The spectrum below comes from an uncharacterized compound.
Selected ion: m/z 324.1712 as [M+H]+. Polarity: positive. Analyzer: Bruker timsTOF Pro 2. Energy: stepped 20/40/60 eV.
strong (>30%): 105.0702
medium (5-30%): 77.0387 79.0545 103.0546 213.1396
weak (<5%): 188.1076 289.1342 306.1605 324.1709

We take [M+H]+, so the intact neutral weighs 324.1712 - 1.0073 = 323.1639 Da.
Of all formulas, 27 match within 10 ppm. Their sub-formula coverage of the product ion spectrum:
C19H21N3O2 +1.7 ppm, 99%
C16H22FN3O3 -1.8 ppm, 99%
C14H22ClN7 +4.3 ppm, 95%
C12H18FN9O +6.5 ppm, 99%
Fragment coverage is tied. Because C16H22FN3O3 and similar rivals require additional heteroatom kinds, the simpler C19H21N3O2 is chosen (+1.7 ppm; RDBE 11).
Interpretation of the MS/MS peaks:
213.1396 C14H17N2+, loss of C5H5NO2
105.0702 C8H9+, loss of C11H13N3O2
103.0546 C8H7+, loss of C11H15N3O2
79.0545 C6H7+, loss of C13H15N3O2
77.0387 C6H5+, loss of C13H17N3O2; phenyl
Substructure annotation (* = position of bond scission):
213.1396 *Nc1ccccc1NCc1ccccc1C
105.0702 *Cc1ccccc1C
103.0546 *Cc1ccccc1C
Confirmed: O=C1CCC(C(=O)Nc2ccccc2NCc2ccccc2C)N1 (C19H21N3O2).
